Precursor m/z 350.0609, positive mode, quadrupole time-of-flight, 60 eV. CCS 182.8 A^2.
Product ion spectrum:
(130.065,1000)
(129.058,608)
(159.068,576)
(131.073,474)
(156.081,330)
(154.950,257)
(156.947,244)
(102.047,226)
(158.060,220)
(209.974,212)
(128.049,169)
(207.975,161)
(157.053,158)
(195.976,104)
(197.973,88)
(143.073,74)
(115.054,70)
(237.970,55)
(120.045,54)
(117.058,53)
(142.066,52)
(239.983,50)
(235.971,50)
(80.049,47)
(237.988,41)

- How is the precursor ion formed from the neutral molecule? [M+H]+
- Write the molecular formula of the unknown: C14H16BrN5O
- Give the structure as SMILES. Cc1c(C(=O)N2CCNCC2)nnn1-c1cccc(Br)c1
